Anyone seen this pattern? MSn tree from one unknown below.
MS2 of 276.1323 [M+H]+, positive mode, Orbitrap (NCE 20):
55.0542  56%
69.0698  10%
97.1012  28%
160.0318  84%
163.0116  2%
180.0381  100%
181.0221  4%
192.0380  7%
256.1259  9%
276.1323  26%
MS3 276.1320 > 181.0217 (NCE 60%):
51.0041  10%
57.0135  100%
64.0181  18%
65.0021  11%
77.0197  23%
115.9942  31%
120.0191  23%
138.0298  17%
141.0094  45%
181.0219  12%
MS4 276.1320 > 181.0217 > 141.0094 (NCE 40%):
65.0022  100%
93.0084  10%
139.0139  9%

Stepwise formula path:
C12H17F3N3O+ -(C4H14FN)-> C8H3F2N2O+ -(F2H2)-> C8HN2O+
{"formula": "C12H16F3N3O", "smiles": "CC(C)C1CC(NC(=O)c2[nH]ncc2C(F)(F)F)C1"}
